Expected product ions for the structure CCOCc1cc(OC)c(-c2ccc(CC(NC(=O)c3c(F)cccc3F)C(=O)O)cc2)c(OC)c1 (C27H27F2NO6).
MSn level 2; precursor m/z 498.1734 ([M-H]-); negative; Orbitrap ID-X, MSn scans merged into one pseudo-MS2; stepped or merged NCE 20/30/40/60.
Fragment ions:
73.008[91.6] [C6H-] 93.014[100.0] [C6H2F-] 113.021[43.0] [C6H3F2-] 149.028[9.0] [C8H4FNO-] 186.017[7.9] 255.102[12.1] [C16H15O3-] 270.125[16.1] [C17H18O3-] 498.172[11.6] [C27H26F2NO6-]
